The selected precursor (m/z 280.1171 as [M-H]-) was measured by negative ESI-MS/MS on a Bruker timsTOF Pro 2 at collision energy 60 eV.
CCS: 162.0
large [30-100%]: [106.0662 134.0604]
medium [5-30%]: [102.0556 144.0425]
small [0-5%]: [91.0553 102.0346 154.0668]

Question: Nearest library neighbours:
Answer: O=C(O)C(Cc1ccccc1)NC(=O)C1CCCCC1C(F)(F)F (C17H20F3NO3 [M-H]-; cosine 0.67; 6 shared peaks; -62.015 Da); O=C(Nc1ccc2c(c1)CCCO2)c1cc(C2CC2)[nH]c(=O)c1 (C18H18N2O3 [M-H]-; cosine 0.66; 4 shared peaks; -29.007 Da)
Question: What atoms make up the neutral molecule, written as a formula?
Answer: C12H18F3NO3
Question: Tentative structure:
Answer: CC(CNC(=O)C1CCCCC1C(F)(F)F)C(=O)O
Question: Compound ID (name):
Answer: 2-methyl-3-{[2-(trifluoromethyl)cyclohexyl]formamido}propanoic acid
